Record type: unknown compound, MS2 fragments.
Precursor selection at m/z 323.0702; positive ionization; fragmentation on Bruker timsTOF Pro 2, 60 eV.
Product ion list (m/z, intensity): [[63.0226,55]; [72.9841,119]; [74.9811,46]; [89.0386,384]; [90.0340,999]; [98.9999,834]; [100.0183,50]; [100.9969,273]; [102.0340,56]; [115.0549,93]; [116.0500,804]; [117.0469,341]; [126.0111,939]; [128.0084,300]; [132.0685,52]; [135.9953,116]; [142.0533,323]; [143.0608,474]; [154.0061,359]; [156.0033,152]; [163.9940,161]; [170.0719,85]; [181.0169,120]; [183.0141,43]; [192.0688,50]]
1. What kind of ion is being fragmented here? [M+H]+
2. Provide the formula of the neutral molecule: C17H11ClN4O
3. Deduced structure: Clc1ccc2c(Oc3ccc(-n4cccn4)cc3)ncnc2c1
